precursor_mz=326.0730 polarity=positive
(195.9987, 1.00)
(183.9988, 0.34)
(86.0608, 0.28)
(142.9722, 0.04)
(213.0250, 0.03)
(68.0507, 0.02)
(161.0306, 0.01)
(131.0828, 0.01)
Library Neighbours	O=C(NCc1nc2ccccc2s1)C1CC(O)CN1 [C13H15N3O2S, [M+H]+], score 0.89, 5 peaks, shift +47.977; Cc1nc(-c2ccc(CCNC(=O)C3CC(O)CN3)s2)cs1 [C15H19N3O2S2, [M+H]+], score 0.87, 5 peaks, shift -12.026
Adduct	[M+H]+
Neutral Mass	325.0652
Candidate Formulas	C22H12ClN (-0.3 ppm), C14H16ClN3O2S (+1.7 ppm), C17H9F2N3O2 (-1.7 ppm), C18H13FNO2P (-3.3 ppm), C13H5F2N9 (+6.5 ppm); 80 CHNOPSFCl formulas within 10 ppm
Formula	C14H16ClN3O2S
Smiles	O=C(NCCc1nc2cc(Cl)ccc2s1)C1CC(O)CN1
Instrument	Bruker timsTOF Pro 2
Collision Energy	40 eV
Ccs	172.6
